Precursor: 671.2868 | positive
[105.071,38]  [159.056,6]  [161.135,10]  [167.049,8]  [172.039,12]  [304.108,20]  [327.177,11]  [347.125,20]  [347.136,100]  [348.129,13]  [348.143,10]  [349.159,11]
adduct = [2M+Na]+
neutral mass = 324.1474
formula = C19H20N2O3
precursor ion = C38H40N4NaO6+
rdbe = 11
smiles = Cc1cccc2c1CCN2C(=O)c1ccnc(OC2CCOC2)c1
instrument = Bruker timsTOF Pro 2
collision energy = 20/40/60 eV combined
